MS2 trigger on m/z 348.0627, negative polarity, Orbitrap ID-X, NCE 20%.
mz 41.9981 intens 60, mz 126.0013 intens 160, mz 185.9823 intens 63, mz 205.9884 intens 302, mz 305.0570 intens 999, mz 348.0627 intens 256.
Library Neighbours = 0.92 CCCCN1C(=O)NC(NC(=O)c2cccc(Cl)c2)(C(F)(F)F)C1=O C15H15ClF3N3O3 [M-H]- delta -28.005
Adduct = [M-H]-
Candidate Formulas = C14H7F4N7 (+0.2 ppm), C11H25ClNO3PS2 (-0.6 ppm), C13H14F3N3O3S (-2.4 ppm), C8H17F2N5O4S2 (+2.8 ppm), C12H20N3O3PS2 (+4.6 ppm); 51 CHNOPSFCl formulas within 5 ppm
Formula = C13H14F3N3O3S
Fragments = 305.0570 C12H12F3N2O2S-; 41.9981 CNO-
Rdbe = 7
Smiles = CC(C)CN1C(=O)NC(NC(=O)c2cccs2)(C(F)(F)F)C1=O
